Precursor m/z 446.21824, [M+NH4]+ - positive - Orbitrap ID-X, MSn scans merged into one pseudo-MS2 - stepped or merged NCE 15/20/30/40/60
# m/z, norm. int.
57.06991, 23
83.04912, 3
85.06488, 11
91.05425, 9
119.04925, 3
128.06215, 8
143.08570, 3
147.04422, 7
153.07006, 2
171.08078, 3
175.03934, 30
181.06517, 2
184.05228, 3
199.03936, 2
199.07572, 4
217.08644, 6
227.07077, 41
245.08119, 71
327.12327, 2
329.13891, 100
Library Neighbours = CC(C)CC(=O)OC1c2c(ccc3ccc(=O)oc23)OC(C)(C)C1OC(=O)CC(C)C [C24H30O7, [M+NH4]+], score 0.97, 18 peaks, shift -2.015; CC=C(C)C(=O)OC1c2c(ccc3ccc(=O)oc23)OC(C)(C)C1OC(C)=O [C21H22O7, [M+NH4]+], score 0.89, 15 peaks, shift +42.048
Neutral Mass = 428.1835
Formula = C24H28O7
Fragments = 329.13891 C19H21O5+, 245.08119 C14H13O4+, 227.07077 C14H11O3+, 175.03934 C10H7O3+, 57.06991 C4H9+
Smiles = O(C(=O)CC(C)C)C1C(OC(=O)C=C(C)C)c2c(ccc3ccc(=O)oc23)OC1(C)C
Name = [8,8-dimethyl-10-(3-methylbut-2-enoyloxy)-2-oxo-9,10-dihydropyrano[2,3-f]chromen-9-yl] 3-methylbutanoate
Reported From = Glehnia littoralis
